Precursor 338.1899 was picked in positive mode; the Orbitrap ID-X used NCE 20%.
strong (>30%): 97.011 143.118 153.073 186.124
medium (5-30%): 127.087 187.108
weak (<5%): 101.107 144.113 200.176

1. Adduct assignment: [M+H]+
2. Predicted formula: C17H27N3O2S
3. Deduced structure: CC(=O)N1CCCN(C(=O)NC(CC(C)C)c2cccs2)CC1
